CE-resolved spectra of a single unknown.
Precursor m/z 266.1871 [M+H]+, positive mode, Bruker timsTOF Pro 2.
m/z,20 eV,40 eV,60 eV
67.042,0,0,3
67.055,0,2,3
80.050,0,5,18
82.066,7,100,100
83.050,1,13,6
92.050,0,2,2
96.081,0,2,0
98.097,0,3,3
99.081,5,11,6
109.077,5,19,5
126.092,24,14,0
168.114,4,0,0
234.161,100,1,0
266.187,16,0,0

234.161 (C13H20N3O+) rules the low-energy spectrum, and 82.066 (C5H8N+) rules the high-energy one.
Question: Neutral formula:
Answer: C14H23N3O2
Question: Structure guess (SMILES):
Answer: COC1(c2noc(CC3CCNCC3)n2)CCCC1
Question: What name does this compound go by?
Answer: 4-{[3-(1-methoxycyclopentyl)-1,2,4-oxadiazol-5-yl]methyl}piperidine
